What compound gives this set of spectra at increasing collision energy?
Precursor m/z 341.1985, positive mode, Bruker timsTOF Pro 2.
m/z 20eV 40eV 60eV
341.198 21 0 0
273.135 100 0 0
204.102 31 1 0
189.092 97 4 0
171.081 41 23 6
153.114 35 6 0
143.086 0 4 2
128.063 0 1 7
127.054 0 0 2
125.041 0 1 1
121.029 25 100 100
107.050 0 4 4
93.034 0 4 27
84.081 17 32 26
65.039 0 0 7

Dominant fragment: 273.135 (C14H17N4O2+) at low energy, 121.029 (C7H5O2+) at high energy.
In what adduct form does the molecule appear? [M+H]+. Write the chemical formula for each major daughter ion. 273.135 C14H17N4O2+; 204.102 C12H14NO2+; 189.092 C12H13O2+; 171.081 C12H11O+; 153.114 C7H13N4+; 121.029 C7H5O2+; 93.034 C6H5O+; 84.081 C5H10N+. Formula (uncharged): C19H24N4O2. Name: 1-[2-(cyclopentyloxy)benzoyl]-3-(1H-1,2,4-triazol-1-yl)piperidine. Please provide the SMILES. O=C(c1ccccc1OC1CCCC1)N1CCCC(n2cncn2)C1.
